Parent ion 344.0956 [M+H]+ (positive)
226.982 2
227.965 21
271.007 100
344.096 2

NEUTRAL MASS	343.0895
FORMULA	C14H22BrN3O2
PRECURSOR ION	C14H23BrN3O2+
FRAGMENTS	271.007 C10H12BrN2O2+, 227.965 C8H7BrNO2+
NEUTRAL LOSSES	C4H11N (diethylamine) to 271.007
NAME	bromopride
SMILES	c1(C(=O)NCCN(CC)CC)cc(Br)c(N)cc1OC
INSTRUMENT	Orbitrap ID-X
COLLISION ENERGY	30% (normalized)
